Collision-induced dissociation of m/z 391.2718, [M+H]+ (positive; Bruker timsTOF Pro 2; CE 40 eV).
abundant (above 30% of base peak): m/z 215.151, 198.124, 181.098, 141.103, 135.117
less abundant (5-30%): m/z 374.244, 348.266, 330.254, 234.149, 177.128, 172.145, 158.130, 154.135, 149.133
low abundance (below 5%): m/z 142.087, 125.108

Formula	C21H34N4O3
Rdbe	7
Smiles	NC(=O)N1CCCC(CNC(=O)CNC(=O)CC23CC4CC(CC(C4)C2)C3)C1
